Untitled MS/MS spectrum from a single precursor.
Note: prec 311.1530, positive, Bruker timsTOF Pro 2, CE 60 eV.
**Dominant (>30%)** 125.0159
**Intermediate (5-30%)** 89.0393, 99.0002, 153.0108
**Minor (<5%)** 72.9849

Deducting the [M+H]+ adduct from the precursor gives 311.1530 - 1.0073 = 310.1457 Da.
Accurate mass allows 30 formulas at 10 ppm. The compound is C16H23ClN2O2 (+3.0 ppm, 6 rings plus double bonds).
Fragment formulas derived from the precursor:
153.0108 C8H6ClO+, loss of C8H18N2O
125.0159 C7H6Cl+, loss of C9H18N2O2; chlorobenzyl
89.0393 C7H5+, loss of C9H19ClN2O2
Fragment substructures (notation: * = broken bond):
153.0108 *C(=O)c1ccc(Cl)cc1C
125.0159 *c1ccc(Cl)cc1C
89.0393 *c1ccc(*)c(C)c1
The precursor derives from 1-[4-(4-chloro-2-methylbenzoyl)-3-methylpiperazin-1-yl]propan-2-ol (C16H23ClN2O2), SMILES Cc1cc(Cl)ccc1C(=O)N1CCN(CC(C)O)CC1C.
